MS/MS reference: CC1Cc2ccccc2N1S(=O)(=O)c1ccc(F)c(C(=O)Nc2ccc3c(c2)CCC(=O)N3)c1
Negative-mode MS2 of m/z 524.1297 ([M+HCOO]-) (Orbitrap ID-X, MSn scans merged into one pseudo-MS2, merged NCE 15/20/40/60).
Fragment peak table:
strong (>30%): 132.0814 [C9H10N-] 187.0508 [C10H7N2O2-] 478.1240 [C25H21FN3O4S-]
medium (5-30%): 64.9698 [HO2S-] 157.9838 159.0560 [C9H7N2O-]
weak (<5%): 41.9984 [CNO-] 94.0220 [C6H3F-] 143.0611 [C9H7N2-] 157.0406 [C9H5N2O-] 158.9917 [C6H4FO2S-] 185.0353 196.0432 [C9H10NO2S-] 262.0743 282.0808 290.0653 [C15H13FNO2S-]
